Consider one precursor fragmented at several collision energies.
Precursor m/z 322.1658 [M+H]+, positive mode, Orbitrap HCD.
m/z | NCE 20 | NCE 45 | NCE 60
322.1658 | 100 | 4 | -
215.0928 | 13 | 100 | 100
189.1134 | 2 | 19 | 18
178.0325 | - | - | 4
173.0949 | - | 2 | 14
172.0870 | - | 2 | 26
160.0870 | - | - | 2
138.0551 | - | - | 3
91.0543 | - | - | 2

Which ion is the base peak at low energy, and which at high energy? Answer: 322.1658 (C18H20N5O+) and 215.0928 (C11H11N4O+), respectively.
Which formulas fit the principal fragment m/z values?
215.0928 C11H11N4O+; 189.1134 C10H13N4+; 173.0949 C10H11N3+; 172.0870 C10H10N3+
Determine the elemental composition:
C18H19N5O
Output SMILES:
Cc1ccccc1NC(=O)NCc1cc(-c2ccncc2)nn1C
